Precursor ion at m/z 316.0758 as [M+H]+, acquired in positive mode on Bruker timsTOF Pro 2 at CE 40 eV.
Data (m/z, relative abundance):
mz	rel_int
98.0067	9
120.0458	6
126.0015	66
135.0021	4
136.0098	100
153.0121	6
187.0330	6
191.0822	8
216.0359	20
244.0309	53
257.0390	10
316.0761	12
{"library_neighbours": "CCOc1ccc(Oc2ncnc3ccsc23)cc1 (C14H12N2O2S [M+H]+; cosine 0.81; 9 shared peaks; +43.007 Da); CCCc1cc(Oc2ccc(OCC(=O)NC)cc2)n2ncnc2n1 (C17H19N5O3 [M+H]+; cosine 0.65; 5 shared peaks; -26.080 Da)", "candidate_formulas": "C15H13N3O3S (+2.4 ppm), C9H15F2N3O5S (-4.8 ppm), C7H12ClF2N7O3 (+8.6 ppm); 63 CHNOPSFCl formulas within 10 ppm", "formula": "C15H13N3O3S", "smiles": "CNC(=O)COc1ccc(Oc2ncnc3ccsc23)cc1"}
